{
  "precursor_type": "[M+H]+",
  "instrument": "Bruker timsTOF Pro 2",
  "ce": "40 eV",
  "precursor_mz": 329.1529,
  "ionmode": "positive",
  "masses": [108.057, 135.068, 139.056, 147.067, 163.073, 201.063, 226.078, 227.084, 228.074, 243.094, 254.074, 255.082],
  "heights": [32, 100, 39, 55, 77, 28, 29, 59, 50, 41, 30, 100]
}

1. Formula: C16H17FN6O
2. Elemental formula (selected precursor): C16H18FN6O+
3. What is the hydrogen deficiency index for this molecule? 11
4. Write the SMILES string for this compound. c1cc(C2CCN(c3ncnc4c3nnn4C)C2)cc(F)c1OC
